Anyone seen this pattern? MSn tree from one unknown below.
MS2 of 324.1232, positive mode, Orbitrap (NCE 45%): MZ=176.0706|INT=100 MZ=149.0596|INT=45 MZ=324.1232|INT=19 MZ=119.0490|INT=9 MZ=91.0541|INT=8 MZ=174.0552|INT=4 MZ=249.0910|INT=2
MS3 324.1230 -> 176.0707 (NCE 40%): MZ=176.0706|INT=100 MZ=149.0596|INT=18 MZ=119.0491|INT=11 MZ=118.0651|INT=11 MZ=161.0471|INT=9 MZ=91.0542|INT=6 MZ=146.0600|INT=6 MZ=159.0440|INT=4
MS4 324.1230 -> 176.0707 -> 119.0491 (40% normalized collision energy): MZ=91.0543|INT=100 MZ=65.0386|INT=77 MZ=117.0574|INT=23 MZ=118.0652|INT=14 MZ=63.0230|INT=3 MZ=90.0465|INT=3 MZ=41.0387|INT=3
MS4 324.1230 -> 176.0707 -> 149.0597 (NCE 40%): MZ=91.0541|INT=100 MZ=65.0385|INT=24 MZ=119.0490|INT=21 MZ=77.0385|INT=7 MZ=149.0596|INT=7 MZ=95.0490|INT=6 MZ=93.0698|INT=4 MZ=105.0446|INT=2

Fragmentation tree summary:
C19H18NO4+ -(C9H8O2)-> C10H10NO2+ -(C2H3NO)-> C8H7O+
C19H18NO4+ -(C9H8O2)-> C10H10NO2+ -(CHN)-> C9H9O2+
Which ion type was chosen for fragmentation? [M+H]+
Q: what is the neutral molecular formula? C19H17NO4
What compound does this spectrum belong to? (S)-Stylopine
Any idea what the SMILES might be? c1cc2c(c3c1CC1c4cc5c(cc4CCN1C3)OCO5)OCO2
